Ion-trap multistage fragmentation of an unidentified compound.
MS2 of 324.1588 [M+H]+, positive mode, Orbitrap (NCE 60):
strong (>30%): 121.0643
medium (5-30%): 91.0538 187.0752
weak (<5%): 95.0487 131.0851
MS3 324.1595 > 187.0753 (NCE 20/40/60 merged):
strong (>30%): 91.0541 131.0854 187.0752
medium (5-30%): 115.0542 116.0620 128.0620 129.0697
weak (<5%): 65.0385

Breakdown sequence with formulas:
C20H22NO3+ -(C8H11NO)-> C12H11O2+
- Neutral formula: C20H21NO3
- Structure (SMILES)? COc1ccc(CNC(=O)c2oc3c(C)c(C)ccc3c2C)cc1
